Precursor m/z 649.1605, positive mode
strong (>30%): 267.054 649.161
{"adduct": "[M+H]+", "neutral_mass": "648.1511", "candidate_formulas": "C32H36Cl2FN2O3PS (-2.0 ppm), C25H35ClF5N4O2PS2 (-2.4 ppm), C29H34Cl2N6O3S2 (+3.3 ppm), C16H30F6N4O16 (-4.4 ppm); 620 CHNOPSFCl formulas within 5 ppm", "formula": "C29H34Cl2N6O3S2", "class": "Diazinanes / Piperazines", "name": "Avatrombopag", "smiles": "O=C(Nc1nc(-c2cc(Cl)cs2)c(N2CCN(C3CCCCC3)CC2)s1)c1cnc(N2CCC(C(=O)O)CC2)c(Cl)c1", "instrument": "Orbitrap ID-X", "collision_energy": "NCE 20"}
